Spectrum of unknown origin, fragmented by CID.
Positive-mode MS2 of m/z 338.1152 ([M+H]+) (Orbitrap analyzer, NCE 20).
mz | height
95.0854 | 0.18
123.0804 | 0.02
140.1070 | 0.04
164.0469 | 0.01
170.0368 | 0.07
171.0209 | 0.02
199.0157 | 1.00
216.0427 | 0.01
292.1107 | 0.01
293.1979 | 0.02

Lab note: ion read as [M+H]+, so M = 338.1152 - 1.0073 = 337.1079 Da.
Formula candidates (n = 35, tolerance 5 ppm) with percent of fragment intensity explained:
C16H20NO5P 0.0 ppm, 99%
C17H20ClNO4 -0.5 ppm, 99%
C12H17F2N3O6 -1.8 ppm, 99%
C9H20N7O3PS -2.0 ppm, 99%
Coverage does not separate C17H20ClNO4 from C16H20NO5P; the formula is C17H20ClNO4 (-0.5 ppm, RDBE 8).
Reading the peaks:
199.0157 C9H8ClO3+, loss of C8H13NO
170.0368 C8H9ClNO+, loss of C9H12O3
140.1070 C8H14NO+, loss of C9H7ClO3
95.0854 C7H11+, loss of C10H10ClNO4
Assign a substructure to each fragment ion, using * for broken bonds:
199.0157 *C(C(=O)O)c1ccc(OC)c(Cl)c1
170.0368 *NC(*)c1ccc(OC)c(Cl)c1
140.1070 *NC(=O)CC1=CCCCC1
95.0854 *CC1=CCCCC1
What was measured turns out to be COc1ccc(C(NC(=O)CC2=CCCCC2)C(=O)O)cc1Cl, i.e. C17H20ClNO4.
